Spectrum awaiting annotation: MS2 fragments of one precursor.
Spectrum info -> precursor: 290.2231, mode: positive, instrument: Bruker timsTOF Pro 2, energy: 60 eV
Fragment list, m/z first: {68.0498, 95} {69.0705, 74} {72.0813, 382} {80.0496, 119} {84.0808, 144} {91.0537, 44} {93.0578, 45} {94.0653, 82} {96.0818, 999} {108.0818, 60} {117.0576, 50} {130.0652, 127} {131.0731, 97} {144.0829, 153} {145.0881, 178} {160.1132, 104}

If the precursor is [M+H]+, then M = 290.2231 - 1.0073 = 289.2158 Da.
Candidate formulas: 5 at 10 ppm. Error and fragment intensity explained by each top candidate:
C17H27N3O +1.4 ppm, 100%
C14H28FN3O2 -2.5 ppm, 67%
C15H32NO2P -4.3 ppm, 62%
C16H32ClNO -4.9 ppm, 22%
C10H24FN9 +6.8 ppm, 88%
m/z 144.0829 fits C17H27N3O (as C10H10N+) and rules out C10H24FN9.
C17H27N3O accounts for the largest share of fragment intensity and is selected (+1.4 ppm, RDBE 6).
Fragments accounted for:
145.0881 C10H11N+, loss of C7H17N2O
144.0829 C10H10N+, loss of C7H18N2O
130.0652 C9H8N+, loss of C8H20N2O
96.0818 C6H10N+, loss of C11H18N2O
84.0808 C5H10N+, loss of C12H18N2O; tetrahydropyridinium (piperidine type)
80.0496 C5H6N+, loss of C12H22N2O
72.0813 C4H10N+, loss of C13H18N2O
Give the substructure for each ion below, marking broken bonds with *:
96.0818 *CN1CCC(*)CC1
84.0808 *C1CCN(*)CC1
80.0496 *C1CCN(*)CC1
Formula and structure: C17H27N3O; CCCNC(=O)CN1CCC(Nc2ccc(C)cc2)CC1
